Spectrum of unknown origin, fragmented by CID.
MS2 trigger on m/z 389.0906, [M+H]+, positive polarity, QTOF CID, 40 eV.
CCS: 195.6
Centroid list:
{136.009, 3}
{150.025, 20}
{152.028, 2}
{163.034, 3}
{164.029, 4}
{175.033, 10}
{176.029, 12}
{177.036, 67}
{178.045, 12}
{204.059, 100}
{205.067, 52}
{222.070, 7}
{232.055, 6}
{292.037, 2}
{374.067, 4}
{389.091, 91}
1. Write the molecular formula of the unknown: C18H17FN4OS2
2. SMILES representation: CSc1ccc(NC(=O)C2CCCN2c2ncnc3sccc23)cc1F
3. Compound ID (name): N-[3-fluoro-4-(methylsulfanyl)phenyl]-1-{thieno[2,3-d]pyrimidin-4-yl}pyrrolidine-2-carboxamide
